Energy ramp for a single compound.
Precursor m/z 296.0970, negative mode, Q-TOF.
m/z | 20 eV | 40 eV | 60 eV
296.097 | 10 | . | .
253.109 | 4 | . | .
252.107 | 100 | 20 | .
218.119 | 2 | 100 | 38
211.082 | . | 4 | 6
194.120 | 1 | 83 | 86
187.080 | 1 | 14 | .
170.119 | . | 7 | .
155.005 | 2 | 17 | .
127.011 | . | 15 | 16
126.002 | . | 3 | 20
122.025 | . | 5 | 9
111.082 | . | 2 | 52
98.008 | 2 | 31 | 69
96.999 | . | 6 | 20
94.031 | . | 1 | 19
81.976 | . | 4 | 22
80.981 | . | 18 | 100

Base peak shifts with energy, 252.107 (C13H18NO2S-) first, then 80.981 (C4HS-) at the top of the ramp.
PRECURSOR_TYPE:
[M-H]-
Write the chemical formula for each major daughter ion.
252.107 C13H18NO2S-, 155.005 C6H5NO2S-, 127.011 C5H5NOS-, 126.002 C5H4NOS-, 111.082 C7H11O-, 98.008 C4H4NS-, 96.999 C4H3NS-, 94.031 C5H4NO-
Which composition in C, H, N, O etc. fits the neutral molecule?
C14H19NO4S
Molecular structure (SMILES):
C(=O)(O)c1csc(NC(=O)COC2CCCCC2C)c1
